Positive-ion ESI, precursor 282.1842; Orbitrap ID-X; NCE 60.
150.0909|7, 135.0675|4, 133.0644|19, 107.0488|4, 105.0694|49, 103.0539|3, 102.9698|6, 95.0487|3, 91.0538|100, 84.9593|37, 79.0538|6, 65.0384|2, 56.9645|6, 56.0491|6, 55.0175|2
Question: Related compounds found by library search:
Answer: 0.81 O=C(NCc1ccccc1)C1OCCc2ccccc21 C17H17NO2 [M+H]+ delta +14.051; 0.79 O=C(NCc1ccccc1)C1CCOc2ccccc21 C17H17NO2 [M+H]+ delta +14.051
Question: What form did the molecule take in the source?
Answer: [M+H-H2O]+
Question: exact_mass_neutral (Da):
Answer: 299.1885
Question: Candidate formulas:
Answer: C14H26ClN5 (-0.6 ppm), C14H25F4NO (+0.9 ppm), C19H25NO2 (-3.5 ppm), C11H27ClFN5O (-4.4 ppm); 8 CHNOPSFCl formulas within 5 ppm
Question: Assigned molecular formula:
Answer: C19H25NO2
Question: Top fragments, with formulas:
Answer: 150.0909 C9H12NO+, 133.0644 C9H9O+, 105.0694 C8H9+, 91.0538 C7H7+, 56.0491 C3H6N+
Question: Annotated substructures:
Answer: phenol, alcohol, secondary amine, benzene ring
Question: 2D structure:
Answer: CC(CCc1ccccc1)NC(C)C(O)c1ccc(O)cc1
Question: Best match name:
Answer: Lopac-N-153
